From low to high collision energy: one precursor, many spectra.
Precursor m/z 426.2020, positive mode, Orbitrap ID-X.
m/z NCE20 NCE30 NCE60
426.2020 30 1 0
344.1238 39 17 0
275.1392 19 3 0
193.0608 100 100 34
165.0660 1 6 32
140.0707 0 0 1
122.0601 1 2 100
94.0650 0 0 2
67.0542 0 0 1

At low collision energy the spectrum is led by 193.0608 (C9H9N2O3+); at high energy, 122.0601 (C7H8NO+) takes over.
Adduct: [M+H]+
Fragments: 344.1238 C17H18N3O5+; 275.1392 C15H19N2O3+; 193.0608 C9H9N2O3+; 165.0660 C8H9N2O2+; 122.0601 C7H8NO+
Formula: C23H27N3O5
Smiles: C1COc2cc(NC(=O)Cn3c4c(c(=O)n(C5CCCCC5)c3=O)CCC4)ccc2O1
